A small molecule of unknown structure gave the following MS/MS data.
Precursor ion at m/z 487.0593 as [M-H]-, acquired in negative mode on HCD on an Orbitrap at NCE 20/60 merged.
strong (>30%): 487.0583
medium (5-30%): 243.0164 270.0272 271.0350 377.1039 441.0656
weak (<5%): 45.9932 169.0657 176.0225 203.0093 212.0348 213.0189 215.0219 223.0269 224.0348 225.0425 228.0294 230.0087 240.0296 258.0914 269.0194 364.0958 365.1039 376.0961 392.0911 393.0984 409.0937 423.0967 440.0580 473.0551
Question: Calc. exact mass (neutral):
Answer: 488.0678
Question: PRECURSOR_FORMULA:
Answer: C25H15N2O7S-
Question: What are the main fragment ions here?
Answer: 441.0656 C25H15NO5S-; 271.0350 C13H7N2O5-; 270.0272 C13H6N2O5-
Question: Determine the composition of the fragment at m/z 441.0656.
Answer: C25H15NO5S-
Question: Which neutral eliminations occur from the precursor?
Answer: NO2 (a nitro radical) to 441.0656
Question: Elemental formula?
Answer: C25H16N2O7S
Question: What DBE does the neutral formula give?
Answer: 19
Question: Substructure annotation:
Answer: phenol; aniline nitrogen; nitro; sulfonamide; benzene ring
Question: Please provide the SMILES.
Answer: O=c1c2cc([N+](=O)[O-])ccc2oc2cc(NS(=O)(=O)c3ccc(-c4ccccc4)cc3)cc(O)c12
Question: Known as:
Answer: PGAM1-IN-2
